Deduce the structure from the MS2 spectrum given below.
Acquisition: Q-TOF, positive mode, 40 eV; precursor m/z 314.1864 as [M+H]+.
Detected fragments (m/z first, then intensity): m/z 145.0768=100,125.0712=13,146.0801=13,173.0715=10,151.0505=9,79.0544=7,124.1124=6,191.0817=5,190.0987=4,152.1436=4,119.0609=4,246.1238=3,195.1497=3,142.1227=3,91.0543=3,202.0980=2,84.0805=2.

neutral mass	313.1790
precursor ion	C18H24N3O2+
fragments	190.0987 C10H12N3O+, 173.0715 C10H9N2O+, 145.0768 C9H9N2+, 124.1124 C8H14N+, 79.0544 C6H7+
diagnostic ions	84.0805 = tetrahydropyridinium (piperidine type)
formula	C18H23N3O2
rdbe	9
smiles	Cc1cccn2cc(CC(=O)N3CCC(O)CC34CCC4)nc12
